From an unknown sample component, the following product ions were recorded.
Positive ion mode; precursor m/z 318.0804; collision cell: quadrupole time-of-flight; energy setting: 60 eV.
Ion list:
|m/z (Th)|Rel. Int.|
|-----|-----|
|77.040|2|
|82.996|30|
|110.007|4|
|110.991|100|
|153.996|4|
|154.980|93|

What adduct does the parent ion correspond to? [M+H]+
Empirical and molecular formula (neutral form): C16H15NO4S
In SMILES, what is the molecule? CC1COc2ccccc2CN1C(=O)c1ccc(C(=O)O)s1
